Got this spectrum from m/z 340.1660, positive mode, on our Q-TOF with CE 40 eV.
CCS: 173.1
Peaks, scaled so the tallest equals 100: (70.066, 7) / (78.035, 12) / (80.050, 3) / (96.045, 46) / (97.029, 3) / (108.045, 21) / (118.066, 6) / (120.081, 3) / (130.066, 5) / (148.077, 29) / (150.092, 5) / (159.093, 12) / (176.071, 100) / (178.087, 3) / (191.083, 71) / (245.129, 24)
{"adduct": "[M+H]+", "formula": "C19H21N3O3", "groups": "amide, pyridine, pyrrolidine", "smiles": "O=C(C1CCOC1c1cccnc1)N1CCC(Oc2ccccn2)C1"}
